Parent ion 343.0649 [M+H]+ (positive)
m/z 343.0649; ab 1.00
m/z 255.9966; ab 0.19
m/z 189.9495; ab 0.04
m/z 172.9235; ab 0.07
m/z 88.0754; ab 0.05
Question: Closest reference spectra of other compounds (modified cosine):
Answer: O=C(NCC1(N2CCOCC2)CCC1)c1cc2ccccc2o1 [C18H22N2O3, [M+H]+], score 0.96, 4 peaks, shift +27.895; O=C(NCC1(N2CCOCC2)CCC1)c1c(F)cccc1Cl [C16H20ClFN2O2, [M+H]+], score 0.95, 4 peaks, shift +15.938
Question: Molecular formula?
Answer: C14H19BrN2O3
Question: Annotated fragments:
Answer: 255.9966 C10H11BrNO2+, 189.9495 C5H5BrNO2+, 172.9235 C5H2BrO2+, 88.0754 C4H10NO+
Question: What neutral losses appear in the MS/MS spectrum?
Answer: C4H9NO (morpholine) to 255.9966
Question: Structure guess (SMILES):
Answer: C1CCC1(CNC(=O)c1ccc(Br)o1)N1CCOCC1
Question: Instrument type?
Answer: Orbitrap ID-X
Question: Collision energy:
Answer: NCE 20%
